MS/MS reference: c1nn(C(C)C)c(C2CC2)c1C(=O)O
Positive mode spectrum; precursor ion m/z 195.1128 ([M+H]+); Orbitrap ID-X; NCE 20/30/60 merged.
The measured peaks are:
30-100%: [80.0491, 135.0551 [C7H7N2O+], 153.0657 [C7H9N2O2+], 195.1129 [C10H15N2O2+]]
5-30%: [41.0384 [C3H5+], 43.0541 [C3H7+], 53.0383, 69.0444 [C3H5N2+], 81.0444 [C4H5N2+], 107.0601 [C6H7N2+], 125.0343 [C5H5N2O2+]]
0-5%: [67.0413, 68.0127, 108.0441, 125.0707 [C6H9N2O+], 149.1071 [C9H13N2+]]
